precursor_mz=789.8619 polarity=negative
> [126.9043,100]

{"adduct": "[M-H]-", "neutral_mass": "790.8698", "formula": "C18H24I3N3O8", "precursor_ion": "C18H23I3N3O8-", "class": "Benzene and substituted derivatives / Benzoic acids and derivatives", "name": "iopromide", "smiles": "COCC(=O)Nc1c(I)c(C(=O)NCC(O)CO)c(I)c(C(=O)N(C)CC(O)CO)c1I", "instrument": "Orbitrap ID-X", "collision_energy": "NCE 15"}
